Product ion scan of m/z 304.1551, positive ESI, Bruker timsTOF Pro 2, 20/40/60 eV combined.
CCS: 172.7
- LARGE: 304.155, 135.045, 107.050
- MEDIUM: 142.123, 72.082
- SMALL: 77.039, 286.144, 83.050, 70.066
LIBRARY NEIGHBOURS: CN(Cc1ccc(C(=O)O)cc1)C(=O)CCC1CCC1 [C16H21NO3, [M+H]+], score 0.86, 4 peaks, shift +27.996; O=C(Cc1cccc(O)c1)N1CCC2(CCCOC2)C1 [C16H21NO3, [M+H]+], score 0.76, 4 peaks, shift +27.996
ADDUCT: [M+H]+
CANDIDATE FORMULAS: C8H23FN5O4P (+2.2 ppm), C17H21NO4 (+2.5 ppm), C12H22ClN5O2 (+5.3 ppm), C18H22FNS (+7.0 ppm), C14H25NO4S (-8.6 ppm); 23 CHNOPSFCl formulas within 10 ppm
FORMULA: C17H21NO4
FRAGMENTS: 142.123 C8H16NO+, 135.045 C8H7O2+, 107.050 C7H7O+, 77.039 C6H5+, 72.082 C4H10N+
DIAGNOSTIC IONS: 77.039 = phenyl
RDBE: 8
SMILES: O=C(O)c1ccc(CC(=O)N(CC2CCOC2)C2CC2)cc1
